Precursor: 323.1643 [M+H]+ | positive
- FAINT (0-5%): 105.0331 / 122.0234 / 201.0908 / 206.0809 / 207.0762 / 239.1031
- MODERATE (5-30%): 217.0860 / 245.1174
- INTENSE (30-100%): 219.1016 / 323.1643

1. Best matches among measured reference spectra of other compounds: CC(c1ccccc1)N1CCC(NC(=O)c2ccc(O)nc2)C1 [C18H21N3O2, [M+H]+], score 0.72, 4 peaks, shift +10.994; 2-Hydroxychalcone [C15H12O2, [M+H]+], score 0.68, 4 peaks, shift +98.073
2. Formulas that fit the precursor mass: C21H22O3 (+0.4 ppm), C13H23F5O3 (+0.9 ppm), C16H22F4O2 (+4.4 ppm); 18 CHNOPSFCl formulas within 5 ppm
3. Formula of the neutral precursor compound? C21H22O3
4. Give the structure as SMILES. O=C1CCCC2=C1C(CCc1ccccc1)C1=C(CCCC1=O)O2
5. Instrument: Orbitrap ID-X
6. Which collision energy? NCE 20%
